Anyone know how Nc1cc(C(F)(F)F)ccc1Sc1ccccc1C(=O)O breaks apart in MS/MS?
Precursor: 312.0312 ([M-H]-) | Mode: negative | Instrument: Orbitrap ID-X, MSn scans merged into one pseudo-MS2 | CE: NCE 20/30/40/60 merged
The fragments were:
# ProductMz  rel. int.  Annotation
104.9805  2  C6HS-
144.9929  22
164.0506  2
172.0039  8  C7H4F2NS-
191.0022  24  C7H4F3NS-
192.0100  16  C7H5F3NS-
208.0225  10  C13H6NS-
228.0288  5  C13H7FNS-
248.0350  15  C13H8F2NS-
268.0412  100  C13H9F3NS-
312.0314  2  C14H9F3NO2S-
